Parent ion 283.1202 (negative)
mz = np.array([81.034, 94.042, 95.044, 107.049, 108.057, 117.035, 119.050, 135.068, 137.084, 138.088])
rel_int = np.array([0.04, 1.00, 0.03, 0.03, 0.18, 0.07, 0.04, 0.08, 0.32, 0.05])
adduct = [M-H]-
formula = C15H16N4O2
fragments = 137.084 C6H9N4-; 135.068 C6H7N4-; 117.035 C8H5O-; 108.057 C5H6N3-; 94.042 C4H4N3-
groups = amide, benzene ring, pyrrolidine
smiles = O=C(C1Cc2ccccc2O1)N1CCC(c2nnc[nH]2)C1
name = 3-[1-(2,3-dihydro-1-benzofuran-2-carbonyl)pyrrolidin-3-yl]-4H-1,2,4-triazole
instrument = Bruker timsTOF Pro 2
collision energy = 60 eV
ccs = 170.9
